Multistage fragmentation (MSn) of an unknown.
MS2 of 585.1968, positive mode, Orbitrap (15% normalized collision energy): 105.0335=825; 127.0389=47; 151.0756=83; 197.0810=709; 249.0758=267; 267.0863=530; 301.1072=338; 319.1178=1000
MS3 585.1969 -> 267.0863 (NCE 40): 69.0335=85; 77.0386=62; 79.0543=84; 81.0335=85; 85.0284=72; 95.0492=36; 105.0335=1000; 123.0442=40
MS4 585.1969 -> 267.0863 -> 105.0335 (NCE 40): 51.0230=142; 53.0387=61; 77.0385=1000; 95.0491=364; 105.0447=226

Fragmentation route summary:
C30H33O12+ -(C17H18O6)-> C13H15O6+ -(C6H10O5)-> C7H5O+
Adduct	[M+H]+
Formula	C30H32O12
Np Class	Terpenoids / Monoterpenoids / Pinane monoterpenoids
Smiles	CC12CC3(O)OC(O1)C1(COC(=O)c4ccccc4)C3CC21OC1OC(COC(=O)c2ccccc2)C(O)C(O)C1O
Name	Benzoylpaeoniflorin
Main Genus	Paeonia
